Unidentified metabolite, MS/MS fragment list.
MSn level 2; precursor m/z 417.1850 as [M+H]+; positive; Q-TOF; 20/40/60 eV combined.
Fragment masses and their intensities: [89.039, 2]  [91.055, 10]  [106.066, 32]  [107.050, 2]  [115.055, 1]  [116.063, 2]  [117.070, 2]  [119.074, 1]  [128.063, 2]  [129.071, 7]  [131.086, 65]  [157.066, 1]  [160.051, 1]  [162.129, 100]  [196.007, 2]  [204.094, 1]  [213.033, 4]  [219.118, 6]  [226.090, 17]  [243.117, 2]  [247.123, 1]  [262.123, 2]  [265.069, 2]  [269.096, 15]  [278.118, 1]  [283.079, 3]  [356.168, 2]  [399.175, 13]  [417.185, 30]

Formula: C22H28N2O4S
Groups: amide, alcohol, sulfonamide, benzene ring
Smiles: CC(C)CNS(=O)(=O)c1ccc(CNC(=O)C2(O)CCc3ccccc3C2)cc1
